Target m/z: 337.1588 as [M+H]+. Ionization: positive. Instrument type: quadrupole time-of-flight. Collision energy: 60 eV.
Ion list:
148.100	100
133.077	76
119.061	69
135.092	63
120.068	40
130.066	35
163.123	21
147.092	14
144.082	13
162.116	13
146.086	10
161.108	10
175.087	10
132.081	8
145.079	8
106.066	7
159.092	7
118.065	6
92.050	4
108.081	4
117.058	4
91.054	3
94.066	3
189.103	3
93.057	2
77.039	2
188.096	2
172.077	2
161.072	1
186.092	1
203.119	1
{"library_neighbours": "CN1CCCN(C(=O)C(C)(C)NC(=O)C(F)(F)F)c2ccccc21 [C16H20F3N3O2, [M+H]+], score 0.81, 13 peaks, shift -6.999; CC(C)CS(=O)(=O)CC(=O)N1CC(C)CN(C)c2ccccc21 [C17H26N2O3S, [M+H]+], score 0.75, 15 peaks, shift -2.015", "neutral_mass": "336.1508", "candidate_formulas": "C17H24N2O3S (+2.3 ppm), C18H17FN6 (+4.9 ppm), C15H23F3N2OS (+9.5 ppm), C13H26ClN4O2P (+9.9 ppm); 51 CHNOPSFCl formulas within 10 ppm", "formula": "C17H24N2O3S", "smiles": "CN1CCCN(C(=O)CS(=O)(=O)C2CCCC2)c2ccccc21"}
